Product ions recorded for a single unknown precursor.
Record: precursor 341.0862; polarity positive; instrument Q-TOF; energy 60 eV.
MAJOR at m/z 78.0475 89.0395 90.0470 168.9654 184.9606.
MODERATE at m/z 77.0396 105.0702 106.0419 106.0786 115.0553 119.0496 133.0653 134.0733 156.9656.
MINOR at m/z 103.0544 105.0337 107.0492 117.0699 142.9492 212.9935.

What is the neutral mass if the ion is [M+H]+? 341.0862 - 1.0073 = 340.0789 Da.
Elemental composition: C15H21BrN2O2, +0.8 ppm, RDBE 6.
Taking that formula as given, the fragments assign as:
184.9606 C7H6BrO+, loss of C8H16N2O
168.9654 C7H6Br+, loss of C8H16N2O2
134.0733 C9H10O+, loss of C6H12BrN2O
90.0470 C7H6+, loss of C8H16BrN2O2
89.0395 C7H5+, loss of C8H17BrN2O2
Likely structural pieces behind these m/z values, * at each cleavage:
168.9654 *Cc1cc(Br)ccc1*
134.0733 *Cc1cc(*)ccc1OCC
Top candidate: (2R)-2-amino-N-[(5-bromo-2-ethoxyphenyl)methyl]-N-cyclopropylpropanamide, C15H21BrN2O2, SMILES CCOc1ccc(Br)cc1CN(C(=O)C(C)N)C1CC1
